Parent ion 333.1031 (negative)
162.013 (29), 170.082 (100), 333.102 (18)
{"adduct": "[M-H]-", "neutral_mass": "334.1100", "formula": "C15H18N4O3S", "fragments": "170.082 C8H12NO3-; 162.013 C7H4N3S-", "smiles": "O=C(NCC(O)C1CCOCC1)c1cnc(-c2ncccn2)s1", "instrument": "Bruker timsTOF Pro 2", "collision_energy": "20 eV", "ccs": "184.0"}
